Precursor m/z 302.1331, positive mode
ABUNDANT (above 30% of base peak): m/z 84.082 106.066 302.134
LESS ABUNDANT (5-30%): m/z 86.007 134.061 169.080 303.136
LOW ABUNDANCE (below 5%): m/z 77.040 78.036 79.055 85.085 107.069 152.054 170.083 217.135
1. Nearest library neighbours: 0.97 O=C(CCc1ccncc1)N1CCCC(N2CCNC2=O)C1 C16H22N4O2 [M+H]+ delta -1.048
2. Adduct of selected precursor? [M+H]+
3. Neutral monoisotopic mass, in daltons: 301.1249
4. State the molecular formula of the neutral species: C16H19N3OS
5. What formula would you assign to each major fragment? 169.080 C8H13N2S+, 106.066 C7H8N+, 84.082 C5H10N+
6. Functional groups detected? amide, pyridine, piperidine, thiazole
7. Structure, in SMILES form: O=C(CCc1ccncc1)N1CCCCC1c1nccs1
8. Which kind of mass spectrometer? Bruker timsTOF Pro 2
9. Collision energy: stepped 20/40/60 eV
10. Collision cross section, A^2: 171.7
